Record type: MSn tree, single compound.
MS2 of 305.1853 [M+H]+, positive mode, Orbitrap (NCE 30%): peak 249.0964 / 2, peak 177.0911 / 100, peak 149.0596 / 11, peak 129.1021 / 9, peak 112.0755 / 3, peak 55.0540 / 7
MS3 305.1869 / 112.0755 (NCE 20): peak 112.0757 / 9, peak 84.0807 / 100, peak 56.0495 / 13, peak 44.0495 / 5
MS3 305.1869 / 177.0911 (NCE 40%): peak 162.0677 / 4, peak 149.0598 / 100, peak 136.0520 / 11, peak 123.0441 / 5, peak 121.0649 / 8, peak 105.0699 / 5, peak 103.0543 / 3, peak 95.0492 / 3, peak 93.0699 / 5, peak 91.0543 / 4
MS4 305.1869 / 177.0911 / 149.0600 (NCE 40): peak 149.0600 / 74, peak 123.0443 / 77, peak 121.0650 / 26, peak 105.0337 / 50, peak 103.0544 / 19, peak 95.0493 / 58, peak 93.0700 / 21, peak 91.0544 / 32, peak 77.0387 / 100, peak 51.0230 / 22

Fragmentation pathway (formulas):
C17H25N2O3+, minus C11H15NO2 gives C6H10NO+
C17H25N2O3+, minus C6H12N2O gives C11H13O2+, minus C2H4 gives C9H9O2+
1. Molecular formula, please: C17H24N2O3
2. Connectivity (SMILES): CCC(NC(=O)C1CCCNC1)c1ccc2c(c1)OCCO2
